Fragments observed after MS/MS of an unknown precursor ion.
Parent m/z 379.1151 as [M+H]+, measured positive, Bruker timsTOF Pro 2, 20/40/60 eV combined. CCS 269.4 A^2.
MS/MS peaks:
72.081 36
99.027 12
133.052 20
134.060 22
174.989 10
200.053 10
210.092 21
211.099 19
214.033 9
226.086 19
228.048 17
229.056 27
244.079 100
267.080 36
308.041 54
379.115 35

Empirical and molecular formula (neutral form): C18H22N2O3S2
Top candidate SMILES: CCc1ccc(S(=O)(=O)Nc2cccc(C)c2C(=O)N2CCCC2)s1
